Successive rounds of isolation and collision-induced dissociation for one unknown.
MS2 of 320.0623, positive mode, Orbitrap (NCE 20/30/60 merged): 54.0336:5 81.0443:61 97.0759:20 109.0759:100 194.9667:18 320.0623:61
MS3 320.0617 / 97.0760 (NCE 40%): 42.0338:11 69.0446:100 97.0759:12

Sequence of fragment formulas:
C15H15ClN3OS+, minus C10H6ClNOS gives C5H9N2+
1. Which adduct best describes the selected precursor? [M+H]+
2. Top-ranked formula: C15H14ClN3OS
3. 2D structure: CCn1cc(CNC(=O)c2sc3ccccc3c2Cl)cn1
